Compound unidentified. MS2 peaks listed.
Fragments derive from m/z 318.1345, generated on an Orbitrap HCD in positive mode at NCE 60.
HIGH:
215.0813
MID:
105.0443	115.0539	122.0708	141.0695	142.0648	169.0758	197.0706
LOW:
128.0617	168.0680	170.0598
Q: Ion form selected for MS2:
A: [M+H]+
Q: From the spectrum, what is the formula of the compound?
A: C18H15N5O
Q: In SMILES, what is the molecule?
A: O=C(NN=Cc1cccnc1)c1[nH]nc2c1CCc1ccccc1-2
Q: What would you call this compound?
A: N'-(3-pyridinylmethylene)-4,5-dihydro-1H-benzo[g]indazole-3-carbohydrazide
